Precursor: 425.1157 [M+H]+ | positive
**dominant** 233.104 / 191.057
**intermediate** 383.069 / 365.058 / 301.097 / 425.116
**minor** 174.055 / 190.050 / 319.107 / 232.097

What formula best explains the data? C22H20N2O5S
Tentative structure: Cc1oc2ccc(NS(=O)(=O)c3cccc4cccnc34)cc2c1C(=O)OC(C)C
MS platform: Orbitrap ID-X
Which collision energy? NCE 30%
